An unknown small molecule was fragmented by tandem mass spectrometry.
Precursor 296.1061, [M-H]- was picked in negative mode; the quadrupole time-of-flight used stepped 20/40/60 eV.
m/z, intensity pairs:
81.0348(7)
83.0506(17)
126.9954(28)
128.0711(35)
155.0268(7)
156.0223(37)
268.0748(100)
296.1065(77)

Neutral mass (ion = [M-H]-): 296.1061 + 1.0073 = 297.1134 Da.
Mass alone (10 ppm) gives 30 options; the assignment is C15H20ClNO3, error +0.7 ppm, RDBE 6.
Breaking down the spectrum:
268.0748 C13H15ClNO3-, loss of ethylene (C2H4)
156.0223 C7H7ClNO-, loss of C8H12O2
128.0711 C6H10NO2-, loss of C9H9ClO
126.9954 C6H4ClO-, loss of C9H15NO2
83.0506 C5H7O-, loss of C10H12ClNO2
Explained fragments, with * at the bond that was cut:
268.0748 *Oc1cc(Cl)ccc1CNC(=O)C1(O)CCCC1
156.0223 *NCc1ccc(Cl)cc1O*
128.0711 *NC(=O)C1(O)CCCC1
126.9954 *Oc1cc(Cl)ccc1*
Our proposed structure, CCOc1cc(Cl)ccc1CNC(=O)C1(O)CCCC1, matches the formula C15H20ClNO3.
